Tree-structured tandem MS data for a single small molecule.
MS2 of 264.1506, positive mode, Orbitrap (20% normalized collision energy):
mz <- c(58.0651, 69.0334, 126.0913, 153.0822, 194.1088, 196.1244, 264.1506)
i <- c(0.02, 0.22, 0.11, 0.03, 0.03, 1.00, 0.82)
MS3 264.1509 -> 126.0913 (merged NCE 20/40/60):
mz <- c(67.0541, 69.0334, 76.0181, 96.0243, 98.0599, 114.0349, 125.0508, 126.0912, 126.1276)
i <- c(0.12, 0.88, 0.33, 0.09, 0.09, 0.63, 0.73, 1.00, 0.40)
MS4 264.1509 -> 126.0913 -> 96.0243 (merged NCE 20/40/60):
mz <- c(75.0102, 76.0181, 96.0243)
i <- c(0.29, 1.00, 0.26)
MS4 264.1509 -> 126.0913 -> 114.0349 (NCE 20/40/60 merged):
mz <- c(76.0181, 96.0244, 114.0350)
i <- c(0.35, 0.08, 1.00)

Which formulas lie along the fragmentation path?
C14H19FN3O+ -(C7H7FN2)-> C7H12NO+
Name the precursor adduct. [M+H]+. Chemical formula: C14H18FN3O. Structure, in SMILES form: O=C(C1CC1)N1CCCN(c2cccc(F)n2)CC1. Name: 1-cyclopropanecarbonyl-4-(6-fluoropyridin-2-yl)-1,4-diazepane.
